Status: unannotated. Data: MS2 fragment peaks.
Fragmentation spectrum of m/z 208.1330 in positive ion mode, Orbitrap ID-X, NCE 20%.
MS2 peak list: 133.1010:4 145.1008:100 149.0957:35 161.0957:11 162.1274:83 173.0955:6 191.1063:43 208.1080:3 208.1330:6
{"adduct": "[M+H]+", "formula": "C12H17NO2", "smiles": "Cc1cc(C)c(CC(N)C(=O)O)c(C)c1", "name": "2-Amino-3-(2,4,6-trimethylphenyl)propanoic acid"}
